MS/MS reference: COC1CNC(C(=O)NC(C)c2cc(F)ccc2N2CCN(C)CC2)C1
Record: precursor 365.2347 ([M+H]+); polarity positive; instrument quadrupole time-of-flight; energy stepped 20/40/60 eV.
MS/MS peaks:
Ion m/z | I(rel) [%] | ion
68.051 | 6 | C4H6N+
70.066 | 11 | C4H8N+
100.076 | 28 | C5H10NO+
135.049 | 3 | C8H6FN+
136.056 | 7 | C8H7FN+
148.056 | 7 | C9H7FN+
149.064 | 7 | C9H8FN+
150.072 | 9 | C9H9FN+
162.072 | 11 | C10H9FN+
163.079 | 9 | C10H10FN+
164.087 | 4 | C10H11FN+
171.113 | 12 | C8H15N2O2+
178.103 | 34 | C11H13FN+
192.106 | 3 | C11H13FN2+
195.130 | 8 | C11H16FN2+
206.122 | 14 | C12H15FN2+
221.146 | 68 | C13H18FN2+
365.235 | 100 | C19H30FN4O2+
CCS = 180.5
